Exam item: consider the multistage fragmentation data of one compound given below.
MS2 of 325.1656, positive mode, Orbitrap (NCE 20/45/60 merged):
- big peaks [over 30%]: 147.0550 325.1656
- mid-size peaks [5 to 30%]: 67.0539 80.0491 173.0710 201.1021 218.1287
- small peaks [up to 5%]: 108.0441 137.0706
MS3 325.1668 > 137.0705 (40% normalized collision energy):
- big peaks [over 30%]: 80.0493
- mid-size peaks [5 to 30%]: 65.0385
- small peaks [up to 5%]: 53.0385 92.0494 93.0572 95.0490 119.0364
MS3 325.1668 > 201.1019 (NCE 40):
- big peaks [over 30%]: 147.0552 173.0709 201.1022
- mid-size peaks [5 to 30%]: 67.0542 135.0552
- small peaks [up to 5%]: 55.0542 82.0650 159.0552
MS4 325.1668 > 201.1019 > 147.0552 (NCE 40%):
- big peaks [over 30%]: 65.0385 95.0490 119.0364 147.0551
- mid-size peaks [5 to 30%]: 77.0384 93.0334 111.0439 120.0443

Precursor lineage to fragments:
C18H21N4O2+ -(C11H12N2O)-> C7H9N2O+
C18H21N4O2+ -(C6H8N2O)-> C12H13N2O+ -(C4H6)-> C8H7N2O+
How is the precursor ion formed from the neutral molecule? [M+H]+. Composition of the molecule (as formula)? C18H20N4O2. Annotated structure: O=C(Cn1cccc1)NCC1CCCN1c1nc2ccccc2o1.
